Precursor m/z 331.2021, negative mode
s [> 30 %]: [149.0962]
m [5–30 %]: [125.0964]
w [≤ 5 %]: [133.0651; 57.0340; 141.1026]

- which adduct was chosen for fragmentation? [M-H]-
- Candidate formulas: C9H26F2N8O3 (-0.7 ppm), C13H29N6O2P (+1.3 ppm), C19H28N2O3 (-1.9 ppm), C12H25FN8O2 (+2.8 ppm); 9 CHNOPSFCl formulas within 5 ppm
- what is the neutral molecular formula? C19H28N2O3
- Which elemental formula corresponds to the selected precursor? C19H27N2O3-
- Annotated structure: C(C)(C)(C)c1ccc(OCC(=O)NNC(=O)C2CCCCC2)cc1
- Compound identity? N'-[2-(4-tert-butylphenoxy)acetyl]cyclohexanecarbohydrazide
- Which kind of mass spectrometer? Orbitrap ID-X
- Energy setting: NCE 60
